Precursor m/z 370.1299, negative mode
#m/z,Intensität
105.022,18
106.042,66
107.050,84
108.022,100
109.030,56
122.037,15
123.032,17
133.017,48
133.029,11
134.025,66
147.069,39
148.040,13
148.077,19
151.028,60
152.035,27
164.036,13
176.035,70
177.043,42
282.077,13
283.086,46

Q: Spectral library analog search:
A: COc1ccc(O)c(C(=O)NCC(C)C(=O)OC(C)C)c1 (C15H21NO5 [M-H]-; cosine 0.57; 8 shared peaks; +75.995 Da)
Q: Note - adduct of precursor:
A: [M-H]-
Q: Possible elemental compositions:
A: C20H21NO6 (+0.8 ppm), C18H21ClF3N3 (-1.2 ppm), C17H25NO6S (-8.3 ppm), C12H24Cl2FN7O (-8.5 ppm); 80 CHNOPSFCl formulas within 10 ppm
Q: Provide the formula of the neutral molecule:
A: C20H21NO6
Q: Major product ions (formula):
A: 283.086 C16H13NO4-, 177.043 C9H7NO3-, 176.035 C9H6NO3-, 148.077 C9H10NO-, 147.069 C9H9NO-, 122.037 C7H6O2-, 107.050 C7H7O-, 106.042 C7H6O-
Q: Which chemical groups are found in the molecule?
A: carboxylic acid; amide; benzene ring
Q: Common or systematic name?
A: 2-{4-[(3,4-dihydro-2H-1-benzopyran-3-yl)carbamoyl]-2-ethoxyphenoxy}acetic acid
Q: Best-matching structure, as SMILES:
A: CCOc1cc(C(=O)NC2COc3ccccc3C2)ccc1OCC(=O)O
Q: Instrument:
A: Bruker timsTOF Pro 2
Q: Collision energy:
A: 60 eV
Q: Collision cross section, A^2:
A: 203.1
